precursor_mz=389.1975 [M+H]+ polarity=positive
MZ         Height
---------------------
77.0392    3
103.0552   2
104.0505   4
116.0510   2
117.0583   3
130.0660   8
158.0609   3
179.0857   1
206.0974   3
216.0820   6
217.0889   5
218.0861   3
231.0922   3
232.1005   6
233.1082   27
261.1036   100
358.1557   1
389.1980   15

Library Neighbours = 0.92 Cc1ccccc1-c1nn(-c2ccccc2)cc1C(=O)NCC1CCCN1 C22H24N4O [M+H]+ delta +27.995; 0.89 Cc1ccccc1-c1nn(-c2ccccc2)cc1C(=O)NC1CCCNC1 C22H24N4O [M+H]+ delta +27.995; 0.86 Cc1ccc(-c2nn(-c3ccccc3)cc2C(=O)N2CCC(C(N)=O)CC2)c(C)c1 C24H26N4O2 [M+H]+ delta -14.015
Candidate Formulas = C23H24N4O2 (+0.8 ppm), C18H27F3N4S (-1.6 ppm), C14H27F3N4O5 (-8.1 ppm); 88 CHNOPSFCl formulas within 10 ppm
Formula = C23H24N4O2
Groups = amide, lactam, benzene ring, pyrazole
Smiles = Cc1ccccc1-c1nn(-c2ccccc2)cc1C(=O)NC1CCC(=O)N(C)C1
Instrument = Bruker timsTOF Pro 2
Collision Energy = 20/40/60 eV combined
Ccs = 200.2
